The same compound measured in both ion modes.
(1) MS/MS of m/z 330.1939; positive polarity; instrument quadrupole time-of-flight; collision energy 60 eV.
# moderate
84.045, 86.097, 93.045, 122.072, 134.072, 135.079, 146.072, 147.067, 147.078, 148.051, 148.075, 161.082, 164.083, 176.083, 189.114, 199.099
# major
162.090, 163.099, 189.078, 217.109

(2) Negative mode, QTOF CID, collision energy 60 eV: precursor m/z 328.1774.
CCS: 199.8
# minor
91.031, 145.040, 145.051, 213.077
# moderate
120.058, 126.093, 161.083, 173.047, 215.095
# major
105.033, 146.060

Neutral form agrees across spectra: 329.1866 from 330.1939 as [M+H]+, 329.1847 from 328.1774 as [M-H]-.
1. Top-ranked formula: C17H23N5O2
2. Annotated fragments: from the [M+H]+ precursor, 217.109 C11H13N4O+, 189.078 C9H9N4O+, 163.099 C8H11N4+, 161.082 C8H9N4+, 148.075 C9H10NO+
3. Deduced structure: Cc1nn(C)c2ncc(NC(=O)C3CC(=O)N(CC(C)C)C3)cc12
